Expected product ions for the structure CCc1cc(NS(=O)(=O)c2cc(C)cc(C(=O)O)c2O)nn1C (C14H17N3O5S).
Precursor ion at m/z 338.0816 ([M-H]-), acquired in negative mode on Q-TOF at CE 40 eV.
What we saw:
106.0431,0.30 | 107.0508,0.39 C7H7O- | 122.0371,1.00 | 150.0324,0.35 | 166.0269,0.03 | 170.0041,0.02 C5H4N3O2S- | 171.0120,0.03 C7H7O3S- | 187.0425,0.04 | 215.1068,0.03 | 294.0918,0.08 C13H16N3O3S-
CCS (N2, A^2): 176.3
